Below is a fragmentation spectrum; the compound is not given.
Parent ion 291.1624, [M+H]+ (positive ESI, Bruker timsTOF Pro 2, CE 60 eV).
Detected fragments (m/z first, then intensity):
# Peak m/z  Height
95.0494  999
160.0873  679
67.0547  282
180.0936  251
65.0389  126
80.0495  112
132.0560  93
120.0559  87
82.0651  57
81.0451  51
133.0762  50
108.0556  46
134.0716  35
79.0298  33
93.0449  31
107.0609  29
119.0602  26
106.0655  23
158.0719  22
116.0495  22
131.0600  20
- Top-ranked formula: C15H19FN4O
- Which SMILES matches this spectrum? C1(CNC(=O)C2=CCCC2)CC(F)CN1c1cccnn1
- Assigned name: N-{[(2S,4S)-4-fluoro-1-(pyridazin-3-yl)pyrrolidin-2-yl]methyl}cyclopent-1-ene-1-carboxamide
